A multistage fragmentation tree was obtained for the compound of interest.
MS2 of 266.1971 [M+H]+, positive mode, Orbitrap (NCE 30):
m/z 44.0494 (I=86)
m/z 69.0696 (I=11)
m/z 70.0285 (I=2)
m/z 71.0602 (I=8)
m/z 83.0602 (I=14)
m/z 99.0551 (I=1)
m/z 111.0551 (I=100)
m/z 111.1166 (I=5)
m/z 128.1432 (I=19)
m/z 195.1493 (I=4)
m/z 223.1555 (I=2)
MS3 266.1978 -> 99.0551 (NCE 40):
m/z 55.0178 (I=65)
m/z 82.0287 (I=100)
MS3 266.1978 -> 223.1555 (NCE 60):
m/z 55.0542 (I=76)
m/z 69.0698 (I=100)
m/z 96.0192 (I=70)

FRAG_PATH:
C13H24N5O+ -(C2H5N)-> C11H19N4O+
{"formula": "C13H23N5O", "smiles": "NCCn1cc(C(=O)NCCC2CCCCC2)nn1", "name": "1-(2-aminoethyl)-N-(2-cyclohexylethyl)-1H-1,2,3-triazole-4-carboxamide"}
